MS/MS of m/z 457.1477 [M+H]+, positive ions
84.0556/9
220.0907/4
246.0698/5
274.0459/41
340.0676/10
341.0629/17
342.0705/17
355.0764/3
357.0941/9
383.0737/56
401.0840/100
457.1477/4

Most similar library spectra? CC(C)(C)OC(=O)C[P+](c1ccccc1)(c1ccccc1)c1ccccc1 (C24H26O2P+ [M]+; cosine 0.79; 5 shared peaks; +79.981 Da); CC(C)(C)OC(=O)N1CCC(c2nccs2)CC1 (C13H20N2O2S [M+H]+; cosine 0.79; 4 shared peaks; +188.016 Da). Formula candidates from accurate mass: C20H23ClF6N2O (+0.2 ppm), C23H25ClN4O2S (+3.8 ppm), C12H31Cl2FN8OS2 (-4.2 ppm); 160 CHNOPSFCl formulas within 5 ppm. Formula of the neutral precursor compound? C23H25ClN4O2S. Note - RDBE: 13. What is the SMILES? n12c(C)nnc1C(CC(=O)OC(C)(C)C)N=C(c1ccc(Cl)cc1)c1c-2sc(C)c1C. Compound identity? (-)-JQ1. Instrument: Orbitrap ID-X. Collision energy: 30% (normalized).
